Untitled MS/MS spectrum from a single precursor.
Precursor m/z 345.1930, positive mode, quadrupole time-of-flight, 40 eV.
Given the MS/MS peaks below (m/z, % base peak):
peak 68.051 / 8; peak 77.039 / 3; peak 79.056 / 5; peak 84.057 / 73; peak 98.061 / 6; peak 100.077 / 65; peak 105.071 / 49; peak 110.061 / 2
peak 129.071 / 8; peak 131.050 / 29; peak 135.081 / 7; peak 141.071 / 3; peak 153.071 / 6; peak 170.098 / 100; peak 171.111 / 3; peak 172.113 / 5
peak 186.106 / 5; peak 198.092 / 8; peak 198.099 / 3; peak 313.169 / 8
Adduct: [M+H]+. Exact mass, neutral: 344.1848. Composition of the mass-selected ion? C18H25N4O3+. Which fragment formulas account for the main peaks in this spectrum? 170.098 C12H12N+, 131.050 C9H7O+, 105.071 C8H9+, 100.077 C5H10NO+, 84.057 C3H6N3+. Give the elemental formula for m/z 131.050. C9H7O+. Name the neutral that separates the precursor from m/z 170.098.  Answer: C6H13N3O3. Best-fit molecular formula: C18H24N4O3. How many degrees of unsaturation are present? 9. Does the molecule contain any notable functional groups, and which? amide; methoxy; benzene ring; pyrrolidine. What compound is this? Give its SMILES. COCc1cccc(CC(=O)N2CC(OC)CC2c2nncn2C)c1.
